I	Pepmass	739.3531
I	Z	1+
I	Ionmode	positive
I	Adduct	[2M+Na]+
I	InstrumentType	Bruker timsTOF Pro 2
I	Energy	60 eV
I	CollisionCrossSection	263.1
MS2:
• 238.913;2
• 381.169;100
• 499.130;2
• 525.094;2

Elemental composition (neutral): C19H23FN4O2
